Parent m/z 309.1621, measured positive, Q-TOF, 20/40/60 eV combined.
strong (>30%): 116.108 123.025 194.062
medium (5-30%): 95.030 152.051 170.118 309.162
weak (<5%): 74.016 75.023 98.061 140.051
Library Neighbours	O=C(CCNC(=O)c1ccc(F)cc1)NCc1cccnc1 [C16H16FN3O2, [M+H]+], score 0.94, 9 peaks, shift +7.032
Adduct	[M+H]+
Neutral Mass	308.1536
Formula	C16H21FN2O3
Fragments	194.062 C10H9FNO2+; 170.118 C9H16NO2+; 152.051 C8H7FNO+; 123.025 C7H4FO+; 116.108 C6H14NO+; 95.030 C6H4F+; 75.023 C6H3+
Smiles	c1(F)ccc(C(=O)NCCC(=O)N2CCOCCC2C)cc1
